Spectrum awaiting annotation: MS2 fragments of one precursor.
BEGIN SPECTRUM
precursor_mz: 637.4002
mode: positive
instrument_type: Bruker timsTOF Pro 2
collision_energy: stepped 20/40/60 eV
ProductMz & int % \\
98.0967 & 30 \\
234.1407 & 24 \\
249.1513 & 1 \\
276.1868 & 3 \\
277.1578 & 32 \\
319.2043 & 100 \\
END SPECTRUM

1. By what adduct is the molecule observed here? [2M+H]+
2. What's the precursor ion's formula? C32H47F2N12+
3. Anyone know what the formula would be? C16H23FN6
4. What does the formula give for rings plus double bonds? 8
5. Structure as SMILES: CC(C)n1nnnc1-c1ccc(NC2CCN(C)CC2)cc1F
